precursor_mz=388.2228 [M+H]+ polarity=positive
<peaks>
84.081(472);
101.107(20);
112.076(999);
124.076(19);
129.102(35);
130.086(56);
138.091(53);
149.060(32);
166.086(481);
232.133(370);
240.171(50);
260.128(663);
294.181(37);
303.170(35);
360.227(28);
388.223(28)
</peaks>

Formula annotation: C21H29N3O4. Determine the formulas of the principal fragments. 260.128 C15H18NO3+; 240.171 C12H22N3O2+; 232.133 C14H18NO2+; 166.086 C9H12NO2+; 138.091 C8H12NO+; 130.086 C6H12NO2+; 112.076 C6H10NO+; 84.081 C5H10N+. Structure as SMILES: CC1(C)C(=O)NCCN1C(=O)C1CCCN(C(=O)CCOc2ccccc2)C1. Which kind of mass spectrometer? Orbitrap ID-X. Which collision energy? 30% (normalized).
